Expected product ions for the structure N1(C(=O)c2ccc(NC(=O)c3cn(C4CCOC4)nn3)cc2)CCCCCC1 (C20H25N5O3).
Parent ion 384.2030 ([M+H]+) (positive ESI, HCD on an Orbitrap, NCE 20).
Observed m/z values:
384.2024, 1000
126.0911, 104
285.0982, 67
257.0919, 38
229.1335, 35
120.0442, 34
